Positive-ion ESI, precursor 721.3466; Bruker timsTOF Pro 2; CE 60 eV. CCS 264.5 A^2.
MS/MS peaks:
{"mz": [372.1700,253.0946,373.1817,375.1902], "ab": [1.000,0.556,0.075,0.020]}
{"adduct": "[2M+Na]+", "formula": "C21H23N3O2", "smiles": "O=C(NCc1cccc(C(=O)N2CCCC2)c1)N1Cc2ccccc2C1"}
